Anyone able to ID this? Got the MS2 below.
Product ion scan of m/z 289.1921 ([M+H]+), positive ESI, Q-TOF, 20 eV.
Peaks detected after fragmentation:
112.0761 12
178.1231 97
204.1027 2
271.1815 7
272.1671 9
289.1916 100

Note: [M+H]+ assumed; M = 289.1921 - 1.0073 = 288.1848 Da.
For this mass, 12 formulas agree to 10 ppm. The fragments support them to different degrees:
C14H25FN2O3 -0.3 ppm, 22%
C17H24N2O2 +3.6 ppm, 93%
C7H22F2N8O2 +5.0 ppm, 84%
C12H25ClN6 +6.6 ppm, 78%
C10H21FN8O +9.0 ppm, 86%
Record: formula C17H24N2O2; mass accuracy +3.6 ppm; RDBE 7; chosen by fragment support.
Fragments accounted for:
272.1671 C17H22NO2+, loss of ammonia (H3N)
271.1815 C17H23N2O+, loss of water (H2O)
178.1231 C11H16NO+, loss of C6H9NO
112.0761 C6H10NO+, loss of C11H15NO
Fragment-to-structure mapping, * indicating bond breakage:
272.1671 *C1CCCC1C(=O)N1CCOC(c2ccccc2C)C1
271.1815 *CCN(CC(*)c1ccccc1C)C(=O)C1CCCC1N
178.1231 *N1CCOC(c2ccccc2C)C1
112.0761 *C(=O)C1CCCC1N
In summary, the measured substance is Cc1ccccc1C1CN(C(=O)C2CCCC2N)CCO1, of composition C17H24N2O2.
